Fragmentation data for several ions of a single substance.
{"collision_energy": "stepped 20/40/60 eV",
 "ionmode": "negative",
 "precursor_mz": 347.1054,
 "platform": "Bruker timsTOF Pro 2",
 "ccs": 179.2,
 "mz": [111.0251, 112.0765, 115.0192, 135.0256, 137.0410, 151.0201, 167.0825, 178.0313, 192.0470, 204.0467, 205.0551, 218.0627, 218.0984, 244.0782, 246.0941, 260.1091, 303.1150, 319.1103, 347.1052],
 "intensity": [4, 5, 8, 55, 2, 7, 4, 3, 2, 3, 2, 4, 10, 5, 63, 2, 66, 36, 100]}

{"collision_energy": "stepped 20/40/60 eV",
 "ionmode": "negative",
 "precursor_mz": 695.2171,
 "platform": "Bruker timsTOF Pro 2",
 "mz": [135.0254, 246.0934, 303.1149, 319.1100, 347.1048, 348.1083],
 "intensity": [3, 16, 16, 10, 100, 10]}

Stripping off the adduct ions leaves 348.1127 from 347.1054 as [M-H]-; 348.1122 from 695.2171 as [2M-H]-.
Question: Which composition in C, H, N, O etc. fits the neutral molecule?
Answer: C17H17FN2O5
Question: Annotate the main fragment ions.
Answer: from the [M-H]- precursor, 319.1103 C16H16FN2O4-; 303.1150 C16H16FN2O3-; 246.0941 C14H13FNO2-; 218.0984 C13H13FNO-; 135.0256 C8H4FO-
Question: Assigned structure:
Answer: CNC(=O)C1CCC(C(=O)O)N(C(=O)c2coc3ccc(F)cc23)C1
Question: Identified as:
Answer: (2S,5S)-1-(5-fluoro-1-benzofuran-3-carbonyl)-5-(methylcarbamoyl)piperidine-2-carboxylic acid
